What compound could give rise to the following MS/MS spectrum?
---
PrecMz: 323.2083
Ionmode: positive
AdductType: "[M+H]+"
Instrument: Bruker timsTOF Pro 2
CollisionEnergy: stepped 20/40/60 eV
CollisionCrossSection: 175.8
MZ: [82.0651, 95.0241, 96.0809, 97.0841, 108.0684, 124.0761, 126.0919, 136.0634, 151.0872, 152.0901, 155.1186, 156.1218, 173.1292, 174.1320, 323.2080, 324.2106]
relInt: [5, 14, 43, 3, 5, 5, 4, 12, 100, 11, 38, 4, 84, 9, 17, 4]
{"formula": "C16H26N4O3", "smiles": "CNC(=O)CC1(O)CCCN(C(=O)c2c[nH]nc2C(C)(C)C)C1"}
